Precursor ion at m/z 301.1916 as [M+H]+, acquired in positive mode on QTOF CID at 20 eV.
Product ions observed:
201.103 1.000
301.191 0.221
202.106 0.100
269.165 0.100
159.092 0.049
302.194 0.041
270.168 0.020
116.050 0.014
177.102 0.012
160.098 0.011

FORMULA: C18H24N2O2
FRAGMENTS: 269.165 C17H21N2O+; 201.103 C12H13N2O+; 159.092 C10H11N2+
SMILES: COC1CCCC1C1COCCN1Cc1ccccc1C#N
